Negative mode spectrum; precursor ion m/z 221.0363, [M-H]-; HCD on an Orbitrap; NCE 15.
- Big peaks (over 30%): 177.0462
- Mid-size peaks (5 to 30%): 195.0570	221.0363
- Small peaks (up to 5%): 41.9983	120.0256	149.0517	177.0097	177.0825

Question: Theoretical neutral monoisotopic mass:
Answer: 222.0441
Question: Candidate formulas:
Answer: C7H12Cl2N4 (-1.5 ppm), C10H7FN2O3 (-2.2 ppm), C13H6N2O2 (+2.9 ppm); 9 CHNOPSFCl formulas within 5 ppm
Question: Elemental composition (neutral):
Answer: C10H7FN2O3
Question: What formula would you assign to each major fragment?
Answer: 177.0462 C9H6FN2O-
Question: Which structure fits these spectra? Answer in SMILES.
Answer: O=C(O)Cn1cnc2ccc(F)cc2c1=O
